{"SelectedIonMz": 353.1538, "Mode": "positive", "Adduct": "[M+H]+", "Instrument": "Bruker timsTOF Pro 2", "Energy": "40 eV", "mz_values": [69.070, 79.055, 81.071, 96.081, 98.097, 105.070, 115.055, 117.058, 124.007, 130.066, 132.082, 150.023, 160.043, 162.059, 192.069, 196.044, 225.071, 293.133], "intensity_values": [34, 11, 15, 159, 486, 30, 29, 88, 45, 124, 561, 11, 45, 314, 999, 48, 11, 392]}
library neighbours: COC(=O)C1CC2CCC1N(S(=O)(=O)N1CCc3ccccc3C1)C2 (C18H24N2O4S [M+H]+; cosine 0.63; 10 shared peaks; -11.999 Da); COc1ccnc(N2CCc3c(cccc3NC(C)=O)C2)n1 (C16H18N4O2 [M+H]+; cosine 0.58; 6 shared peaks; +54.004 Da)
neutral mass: 352.1457
formula: C17H24N2O4S
smiles: COC(=O)C1(C)CCCN(S(=O)(=O)N2CCc3ccccc3C2)C1
